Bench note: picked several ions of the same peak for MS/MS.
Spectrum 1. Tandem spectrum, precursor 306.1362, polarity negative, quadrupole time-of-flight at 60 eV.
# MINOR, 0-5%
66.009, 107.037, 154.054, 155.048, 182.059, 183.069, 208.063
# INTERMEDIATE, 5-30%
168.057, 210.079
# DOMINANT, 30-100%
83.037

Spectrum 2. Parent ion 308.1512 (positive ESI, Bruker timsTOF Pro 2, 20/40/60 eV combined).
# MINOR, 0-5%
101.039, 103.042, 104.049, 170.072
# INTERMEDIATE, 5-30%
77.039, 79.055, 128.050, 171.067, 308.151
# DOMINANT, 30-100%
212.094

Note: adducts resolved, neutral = 307.1435 from 306.1362 as [M-H]-, 307.1439 from 308.1512 as [M+H]+.
1. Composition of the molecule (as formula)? C17H17N5O
2. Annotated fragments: from the [M-H]- precursor, 210.079 C11H8N5-; 208.063 C11H6N5-
3. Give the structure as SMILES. OCC1C=CC(Nc2cc(-c3ccccc3)nc3ncnn23)C1
